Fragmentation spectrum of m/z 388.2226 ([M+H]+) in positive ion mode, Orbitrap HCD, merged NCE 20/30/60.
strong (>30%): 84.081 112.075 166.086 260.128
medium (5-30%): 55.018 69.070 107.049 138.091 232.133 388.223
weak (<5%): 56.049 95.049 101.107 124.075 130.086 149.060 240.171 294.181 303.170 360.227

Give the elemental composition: C21H29N3O4
Proposed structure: CC1(C)C(=O)NCCN1C(=O)C1CCCN(C(=O)CCOc2ccccc2)C1
